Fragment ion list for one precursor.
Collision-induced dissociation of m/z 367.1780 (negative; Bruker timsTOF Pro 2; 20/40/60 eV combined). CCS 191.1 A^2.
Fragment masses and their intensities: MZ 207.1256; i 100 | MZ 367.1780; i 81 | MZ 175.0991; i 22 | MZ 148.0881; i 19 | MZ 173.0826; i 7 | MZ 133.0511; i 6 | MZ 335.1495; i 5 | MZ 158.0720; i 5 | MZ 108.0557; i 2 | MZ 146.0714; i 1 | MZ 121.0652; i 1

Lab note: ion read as [M-H]-, so M = 367.1780 + 1.0073 = 368.1853 Da.
With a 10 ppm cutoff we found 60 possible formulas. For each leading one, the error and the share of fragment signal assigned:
C13H24N10OS -0.7 ppm, 100%
C20H24N4O3 +1.2 ppm, 100%
C17H25FN4O4 -1.9 ppm, 100%
C18H29N2O4P -3.3 ppm, 100%
Tie-break: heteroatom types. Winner C20H24N4O3 (+1.2 ppm, RDBE 11); runner-up C13H24N10OS needs more element kinds.
Can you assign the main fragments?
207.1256 C10H15N4O-, loss of C10H8O2
175.0991 C9H11N4-, loss of C11H12O3
173.0826 C9H9N4-, loss of C11H14O3
148.0881 C8H10N3-, loss of C12H13NO3
133.0511 C6H5N4-, loss of C14H18O3
Which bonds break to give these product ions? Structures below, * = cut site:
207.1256 *N1CC(OC)CC1c1nc(C2CC2)n[nH]1
175.0991 *C1CC(c2nc(C3CC3)n[nH]2)N(*)C1
173.0826 *C1CC(c2nc(C3CC3)n[nH]2)N(*)C1
Confirmed: COC1CC(c2nc(C3CC3)n[nH]2)N(C(=O)C2OCCc3ccccc32)C1 (C20H24N4O3).
